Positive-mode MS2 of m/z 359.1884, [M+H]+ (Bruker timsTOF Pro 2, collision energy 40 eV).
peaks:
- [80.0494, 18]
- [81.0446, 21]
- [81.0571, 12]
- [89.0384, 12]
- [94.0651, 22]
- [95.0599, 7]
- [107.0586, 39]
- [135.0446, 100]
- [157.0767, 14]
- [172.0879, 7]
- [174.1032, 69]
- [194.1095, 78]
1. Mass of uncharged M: 358.1805
2. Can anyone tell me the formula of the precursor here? C19H24FN4O2+
3. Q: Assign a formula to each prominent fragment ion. 194.1095 C10H13FN3+, 135.0446 C8H7O2+, 107.0586 C6H7N2+
4. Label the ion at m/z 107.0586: C6H7N2+
5. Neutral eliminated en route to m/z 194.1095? C9H11NO2
6. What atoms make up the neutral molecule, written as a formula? C19H23FN4O2
7. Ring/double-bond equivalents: 10
8. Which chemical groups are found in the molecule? amide; alcohol; tertiary amine; benzene ring; pyrrolidine; pyrimidine
9. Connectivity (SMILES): CN(CC1CC(F)CN1Cc1ncccn1)C(=O)c1cccc(CO)c1
